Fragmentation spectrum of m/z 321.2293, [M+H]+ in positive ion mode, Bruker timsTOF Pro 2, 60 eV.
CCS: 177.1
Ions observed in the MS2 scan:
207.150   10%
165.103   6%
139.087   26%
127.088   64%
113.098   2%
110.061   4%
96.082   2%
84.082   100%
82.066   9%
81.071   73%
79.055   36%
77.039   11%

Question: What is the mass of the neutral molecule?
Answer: 320.2212
Question: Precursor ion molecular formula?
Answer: C17H29N4O2+
Question: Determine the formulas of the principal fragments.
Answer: 207.150 C12H19N2O+, 139.087 C7H11N2O+, 127.088 C6H11N2O+, 84.082 C5H10N+, 82.066 C5H8N+, 81.071 C6H9+, 79.055 C6H7+, 77.039 C6H5+
Question: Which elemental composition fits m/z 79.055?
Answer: C6H7+
Question: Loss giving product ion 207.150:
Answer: C5H10N2O
Question: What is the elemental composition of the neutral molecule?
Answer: C17H28N4O2
Question: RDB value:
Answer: 6
Question: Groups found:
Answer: methoxy; urea; pyrrolidine; imidazole
Question: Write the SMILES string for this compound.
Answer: COC1CCCCC1NC(=O)N1CCCC1Cn1ccnc1C
